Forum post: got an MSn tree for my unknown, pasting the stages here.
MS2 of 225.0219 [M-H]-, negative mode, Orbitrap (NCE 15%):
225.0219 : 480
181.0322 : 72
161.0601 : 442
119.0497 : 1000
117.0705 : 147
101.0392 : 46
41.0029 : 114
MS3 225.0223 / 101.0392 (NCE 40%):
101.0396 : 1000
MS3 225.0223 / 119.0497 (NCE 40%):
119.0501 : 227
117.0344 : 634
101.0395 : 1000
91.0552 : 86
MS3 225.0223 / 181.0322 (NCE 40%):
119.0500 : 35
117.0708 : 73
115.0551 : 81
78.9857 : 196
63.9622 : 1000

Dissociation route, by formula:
C10H9O4S-, minus C2H4O4S gives C8H5-
C10H9O4S-, minus C2H2O3S gives C8H7O-
C10H9O4S-, minus CO2 gives C9H9O2S-
{"formula": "C10H10O4S", "smiles": "O=C(O)CC1CS(=O)(=O)c2ccccc21"}
